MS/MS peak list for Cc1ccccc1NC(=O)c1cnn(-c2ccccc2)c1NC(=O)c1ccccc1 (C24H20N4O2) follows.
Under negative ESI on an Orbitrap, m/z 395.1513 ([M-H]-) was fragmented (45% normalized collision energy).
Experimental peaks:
[
106.0657 Th, 12 (C7H8N-)
121.0290 Th, 42
141.0453 Th, 6 (C9H5N2-)
192.0811 Th, 5
210.0917 Th, 100
262.0979 Th, 19 (C16H12N3O-)
395.1511 Th, 4 (C24H19N4O2-)
]
